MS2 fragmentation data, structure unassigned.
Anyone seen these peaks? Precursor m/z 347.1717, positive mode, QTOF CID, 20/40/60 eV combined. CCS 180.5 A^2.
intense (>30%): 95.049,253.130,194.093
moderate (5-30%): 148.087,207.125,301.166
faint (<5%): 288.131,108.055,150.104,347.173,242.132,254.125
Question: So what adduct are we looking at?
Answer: [M+NH4]+
Question: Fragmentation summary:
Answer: 194.093 C9H12N3O2+, 148.087 C8H10N3+, 95.049 C6H7O+
Question: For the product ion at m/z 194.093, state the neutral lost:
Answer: C8H11NO2
Question: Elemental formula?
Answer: C17H19N3O4
Question: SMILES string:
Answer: Cn1ccnc1C1OCCC1CNC(=O)c1ccc2c(c1)OCO2
